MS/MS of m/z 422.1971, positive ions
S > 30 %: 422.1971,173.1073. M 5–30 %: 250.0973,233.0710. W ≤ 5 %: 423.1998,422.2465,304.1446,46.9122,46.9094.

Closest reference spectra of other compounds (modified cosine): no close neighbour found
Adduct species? [M+H]+
How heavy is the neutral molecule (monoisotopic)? 421.1903
Assigned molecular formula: C26H23N5O
Annotate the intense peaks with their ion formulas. 250.0973 C15H12N3O+, 233.0710 C15H9N2O+, 173.1073 C11H13N2+
What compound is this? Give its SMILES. CC(C)C(NC(=O)c1cc(-c2cccnc2)nc2ccccc12)c1nc2ccccc2[nH]1
Instrument: Orbitrap ID-X
Energy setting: 20% (normalized)
